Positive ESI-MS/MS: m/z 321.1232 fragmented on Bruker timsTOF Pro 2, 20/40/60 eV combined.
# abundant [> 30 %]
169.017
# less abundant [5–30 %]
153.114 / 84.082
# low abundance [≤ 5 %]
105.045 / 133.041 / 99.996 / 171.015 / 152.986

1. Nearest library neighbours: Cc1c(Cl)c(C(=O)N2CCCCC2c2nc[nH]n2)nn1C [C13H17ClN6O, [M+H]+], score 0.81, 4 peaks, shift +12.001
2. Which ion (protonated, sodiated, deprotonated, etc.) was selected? [M+H]+
3. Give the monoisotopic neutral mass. 320.1152
4. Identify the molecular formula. C14H17ClN6O
5. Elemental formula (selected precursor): C14H18ClN6O+
6. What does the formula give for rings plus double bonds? 9
7. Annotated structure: Cc1nccc(NC(=O)N2CCCC(n3ccnn3)C2)c1Cl
